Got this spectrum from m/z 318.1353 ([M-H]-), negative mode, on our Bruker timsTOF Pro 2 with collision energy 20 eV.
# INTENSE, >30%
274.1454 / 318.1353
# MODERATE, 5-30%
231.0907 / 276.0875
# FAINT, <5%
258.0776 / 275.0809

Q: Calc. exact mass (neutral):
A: 319.1420
Q: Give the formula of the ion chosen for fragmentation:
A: C17H20NO5-
Q: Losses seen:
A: C3H6 (propene) to 276.0875; CO2 (carbon dioxide) to 274.1454
Q: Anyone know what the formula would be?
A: C17H21NO5
Q: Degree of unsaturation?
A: 8
Q: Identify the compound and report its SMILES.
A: CC(C)Oc1ccc(C(=O)O)cc1NC(=O)C1CC2CCC1O2
